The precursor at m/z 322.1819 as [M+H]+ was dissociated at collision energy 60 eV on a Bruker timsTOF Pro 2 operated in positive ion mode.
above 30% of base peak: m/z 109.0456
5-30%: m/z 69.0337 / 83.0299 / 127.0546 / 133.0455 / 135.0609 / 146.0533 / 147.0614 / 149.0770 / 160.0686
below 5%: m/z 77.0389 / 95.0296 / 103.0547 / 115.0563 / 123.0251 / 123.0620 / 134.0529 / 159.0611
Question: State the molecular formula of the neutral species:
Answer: C18H24FNO3
Question: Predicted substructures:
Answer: amide; benzene ring; aryl fluoride
Question: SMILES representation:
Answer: O=C(NCC1(c2ccc(F)cc2)CCOCC1)C1CCOC1C
